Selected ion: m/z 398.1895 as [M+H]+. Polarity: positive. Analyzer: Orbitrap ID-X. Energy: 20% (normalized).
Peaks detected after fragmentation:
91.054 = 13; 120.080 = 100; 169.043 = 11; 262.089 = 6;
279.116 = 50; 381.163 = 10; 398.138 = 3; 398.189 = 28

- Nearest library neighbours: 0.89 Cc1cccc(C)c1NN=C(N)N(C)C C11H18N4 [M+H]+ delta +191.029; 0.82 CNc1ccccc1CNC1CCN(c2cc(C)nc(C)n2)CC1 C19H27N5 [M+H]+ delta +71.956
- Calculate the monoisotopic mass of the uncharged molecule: 397.1824
- Possible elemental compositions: C22H27N3O2S (-0.4 ppm), C20H21F2N7 (-1.1 ppm), C19H25F2N3O4 (+2.3 ppm); 43 CHNOPSFCl formulas within 5 ppm
- Which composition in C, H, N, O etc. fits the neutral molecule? C22H27N3O2S
- Label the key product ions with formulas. 381.163 C22H25N2O2S+; 279.116 C14H19N2O2S+; 169.043 C7H9N2OS+; 120.080 C8H10N+; 91.054 C7H7+
- Tentative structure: NC(=O)c1c(NC(=O)C2CCCCC2)sc2c1CCN(Cc1ccccc1)C2
